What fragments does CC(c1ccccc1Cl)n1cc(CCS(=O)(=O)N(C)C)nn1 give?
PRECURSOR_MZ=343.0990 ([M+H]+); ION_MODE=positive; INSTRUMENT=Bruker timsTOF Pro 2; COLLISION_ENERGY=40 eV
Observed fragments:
77.0397 = 6 (C6H5+)
83.0375 = 2
96.0563 = 8 (C4H6N3+)
103.0548 = 48 (C8H7+)
139.0316 = 100 (C8H8Cl+)
160.0182 = 38
CCS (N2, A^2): 177.7
